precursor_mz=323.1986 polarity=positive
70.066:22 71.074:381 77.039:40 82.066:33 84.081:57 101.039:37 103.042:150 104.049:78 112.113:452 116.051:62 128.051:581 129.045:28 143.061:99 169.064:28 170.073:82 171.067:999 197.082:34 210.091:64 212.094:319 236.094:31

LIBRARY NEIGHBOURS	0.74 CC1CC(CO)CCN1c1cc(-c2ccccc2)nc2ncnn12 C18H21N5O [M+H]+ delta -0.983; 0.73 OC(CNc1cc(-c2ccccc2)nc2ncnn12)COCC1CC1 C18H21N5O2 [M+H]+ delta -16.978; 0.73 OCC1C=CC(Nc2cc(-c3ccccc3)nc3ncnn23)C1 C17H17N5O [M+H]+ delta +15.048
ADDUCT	[M+H]+
FORMULA	C18H22N6
SMILES	CN(C)C1CCC(Nc2cc(-c3ccccc3)nc3ncnn23)C1
NAME	rac-(1R,3S)-N1,N1-dimethyl-N3-{5-phenyl-[1,2,4]triazolo[1,5-a]pyrimidin-7-yl}cyclopentane-1,3-diamine
INSTRUMENT	Bruker timsTOF Pro 2
COLLISION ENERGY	60 eV
CCS	180.5
